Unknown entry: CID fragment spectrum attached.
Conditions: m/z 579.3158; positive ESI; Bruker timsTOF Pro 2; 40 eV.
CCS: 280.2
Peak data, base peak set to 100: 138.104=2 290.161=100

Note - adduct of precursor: [2M+H]+
Monoisotopic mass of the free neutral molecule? 289.1539
Formula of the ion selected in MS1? C28H39N10O4+
Annotate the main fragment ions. 290.161 C14H20N5O2+
What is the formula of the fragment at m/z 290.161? C14H20N5O2+
Empirical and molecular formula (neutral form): C14H19N5O2
Rings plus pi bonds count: 8
Predicted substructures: amide
Compound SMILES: O=C(c1cc(C)no1)N1CCn2c(C(C)C)nnc2C1C
